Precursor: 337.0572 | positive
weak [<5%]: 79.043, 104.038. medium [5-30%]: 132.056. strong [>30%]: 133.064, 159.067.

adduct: [M+H]+
candidate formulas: C14H10F2N4O2S (+2.0 ppm), C12H15F2N2O3PS (-2.9 ppm), C11H9ClN8O3 (+3.9 ppm), C11H16F4O3S2 (+6.6 ppm), C8H15ClF2N4O4S (+8.5 ppm); 114 CHNOPSFCl formulas within 10 ppm
formula: C14H10F2N4O2S
smiles: O=S(=O)(Nc1cnccc1-n1cccn1)c1cccc(F)c1F
instrument: Bruker timsTOF Pro 2
collision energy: 40 eV
ccs: 167.5
